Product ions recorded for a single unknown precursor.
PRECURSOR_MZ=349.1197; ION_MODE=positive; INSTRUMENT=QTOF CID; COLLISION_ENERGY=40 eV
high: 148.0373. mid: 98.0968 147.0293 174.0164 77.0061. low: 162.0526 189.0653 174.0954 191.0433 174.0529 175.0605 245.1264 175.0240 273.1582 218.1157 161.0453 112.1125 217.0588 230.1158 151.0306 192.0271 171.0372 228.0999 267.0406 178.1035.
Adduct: [M+H]+
Neutral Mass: 348.1119
Formula: C15H19F3N2O2S
Groups: amide, pyridine, trifluoromethyl
Name: 2,2-diethyl-4-[3-(trifluoromethyl)pyridine-4-carbonyl]-1lambda4-thiomorpholin-1-one
Smiles: n1ccc(C(=O)N2CCS(=O)C(CC)(CC)C2)c(C(F)(F)F)c1
